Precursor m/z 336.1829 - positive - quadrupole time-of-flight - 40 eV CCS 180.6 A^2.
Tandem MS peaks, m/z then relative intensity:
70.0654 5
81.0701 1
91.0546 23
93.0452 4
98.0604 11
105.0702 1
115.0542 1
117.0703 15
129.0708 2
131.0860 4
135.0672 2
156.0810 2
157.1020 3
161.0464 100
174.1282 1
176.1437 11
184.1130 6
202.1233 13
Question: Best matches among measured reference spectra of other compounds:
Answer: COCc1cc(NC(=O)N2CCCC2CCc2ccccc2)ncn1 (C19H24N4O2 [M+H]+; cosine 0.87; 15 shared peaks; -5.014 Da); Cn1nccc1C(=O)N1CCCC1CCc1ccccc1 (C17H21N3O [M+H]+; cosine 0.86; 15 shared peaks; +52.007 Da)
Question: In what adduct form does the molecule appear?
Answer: [M+H]+
Question: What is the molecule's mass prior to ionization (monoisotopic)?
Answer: 335.1746
Question: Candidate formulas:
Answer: C19H21N5O (+3.0 ppm), C11H25N7O3S (+5.0 ppm), C16H25N5OS (-7.0 ppm), C13H26ClN5O3 (+9.6 ppm); 25 CHNOPSFCl formulas within 10 ppm
Question: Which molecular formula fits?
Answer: C19H21N5O
Question: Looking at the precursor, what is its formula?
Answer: C19H22N5O+
Question: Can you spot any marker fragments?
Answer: 91.0546 = benzyl/tropylium, 70.0654 = pyrrolinium (proline/pyrrolidine immonium)
Question: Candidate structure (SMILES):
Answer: O=C(Nc1nnc2ccccn12)N1CCCC1CCc1ccccc1
